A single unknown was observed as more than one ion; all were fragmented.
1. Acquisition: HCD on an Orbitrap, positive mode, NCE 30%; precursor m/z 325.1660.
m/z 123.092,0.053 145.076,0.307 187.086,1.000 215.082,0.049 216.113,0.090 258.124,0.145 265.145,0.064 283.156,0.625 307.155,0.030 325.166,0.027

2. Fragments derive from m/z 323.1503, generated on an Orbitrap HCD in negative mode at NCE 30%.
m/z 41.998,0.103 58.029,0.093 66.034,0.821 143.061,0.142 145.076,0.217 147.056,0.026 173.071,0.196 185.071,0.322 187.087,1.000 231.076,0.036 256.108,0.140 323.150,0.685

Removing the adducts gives 324.1587 from 325.1660 as [M+H]+, 324.1576 from 323.1503 as [M-H]-.
{"formula": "C18H20N4O2", "fragments": "from the [M+H]+ precursor, 283.156 C16H19N4O+, 258.124 C14H16N3O2+, 216.113 C12H14N3O+, 187.086 C11H11N2O+, 145.076 C9H9N2+", "smiles": "CC(=O)Nc1cccc2c1ccn2CC(=O)NCCn1cccc1", "name": "2-[4-(acetylamino)-1H-indol-1-yl]-N-[2-(1H-pyrrol-1-yl)ethyl]acetamide"}
